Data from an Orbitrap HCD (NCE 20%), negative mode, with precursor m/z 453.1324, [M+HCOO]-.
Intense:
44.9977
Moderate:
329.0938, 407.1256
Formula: C21H25ClO6
Fragments: 407.1256 C21H24ClO6-; 329.0938 C19H18ClO3-
Name: Dapagliflozin
Smiles: C1(O)C(O)C(CO)OC(c2ccc(Cl)c(Cc3ccc(OCC)cc3)c2)C1O
